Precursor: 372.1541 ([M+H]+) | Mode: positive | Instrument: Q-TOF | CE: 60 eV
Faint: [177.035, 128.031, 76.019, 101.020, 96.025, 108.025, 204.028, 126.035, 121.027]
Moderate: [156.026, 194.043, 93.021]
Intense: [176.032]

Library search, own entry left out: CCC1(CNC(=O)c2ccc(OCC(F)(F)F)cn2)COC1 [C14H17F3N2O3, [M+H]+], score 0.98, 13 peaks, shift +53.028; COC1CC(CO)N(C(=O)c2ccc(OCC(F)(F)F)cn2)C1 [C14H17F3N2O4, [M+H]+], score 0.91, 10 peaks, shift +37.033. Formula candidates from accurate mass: C14H21F4N3O4 (0.0 ppm), C19H24ClF2NO2 (+1.2 ppm), C17H20F3N3O3 (+3.1 ppm), C12H21N9O3S (-5.3 ppm), C20H19F2N3O2 (+6.2 ppm); 80 CHNOPSFCl formulas within 10 ppm. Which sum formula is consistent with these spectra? C17H20F3N3O3. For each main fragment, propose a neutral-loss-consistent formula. 176.032 C7H5F3NO+, 156.026 C7H4F2NO+, 128.031 C6H4F2N+, 93.021 C5H3NO+. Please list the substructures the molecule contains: amide, pyridine, piperidine, trifluoromethyl. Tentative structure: O=C(NC1CC1)C1CCCN(C(=O)c2ccc(OCC(F)(F)F)cn2)C1.
